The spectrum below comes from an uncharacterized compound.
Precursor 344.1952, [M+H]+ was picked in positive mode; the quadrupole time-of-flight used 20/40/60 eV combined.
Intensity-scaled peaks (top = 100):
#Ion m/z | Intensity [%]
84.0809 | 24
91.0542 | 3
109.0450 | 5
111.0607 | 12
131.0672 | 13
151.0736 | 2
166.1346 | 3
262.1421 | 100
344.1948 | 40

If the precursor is [M+H]+, then M = 344.1952 - 1.0073 = 343.1879 Da.
Mass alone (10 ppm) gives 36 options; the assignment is C17H24F3N3O, error +2.3 ppm, RDBE 6.
Taking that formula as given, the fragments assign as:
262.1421 C13H19F3NO+, loss of C4H6N2
131.0672 C7H9F2+, loss of C10H16FN3O
111.0607 C7H8F+, loss of C10H17F2N3O
109.0450 C7H6F+, loss of C10H19F2N3O
84.0809 C5H10N+, loss of C12H15F3N2O
Record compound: 4-methyl-1-({1-[2-(trifluoromethyl)cyclohexanecarbonyl]pyrrolidin-2-yl}methyl)-1H-pyrazole [C17H24F3N3O] Cc1cnn(CC2CCCN2C(=O)C2CCCCC2C(F)(F)F)c1
